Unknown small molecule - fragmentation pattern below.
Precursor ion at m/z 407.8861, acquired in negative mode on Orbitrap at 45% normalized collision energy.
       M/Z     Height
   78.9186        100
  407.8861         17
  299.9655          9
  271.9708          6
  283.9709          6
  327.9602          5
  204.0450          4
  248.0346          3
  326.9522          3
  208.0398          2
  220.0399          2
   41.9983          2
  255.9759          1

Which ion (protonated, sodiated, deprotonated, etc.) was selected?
[M-H]-
Anyone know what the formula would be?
C15H9Br2NO3
Connectivity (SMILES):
c1c(C=C2C(=O)Nc3ccc(Br)cc32)cc(O)c(O)c1Br
Identify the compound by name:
LC3-mHTT-IN-AN1
